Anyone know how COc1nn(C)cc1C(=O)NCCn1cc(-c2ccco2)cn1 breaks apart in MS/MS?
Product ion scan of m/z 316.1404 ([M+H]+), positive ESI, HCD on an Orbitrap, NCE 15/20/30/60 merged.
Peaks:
139.050 : 100%, 182.093 : 83%, 316.141 : 37%, 71.060 : 11%, 138.066 : 5%
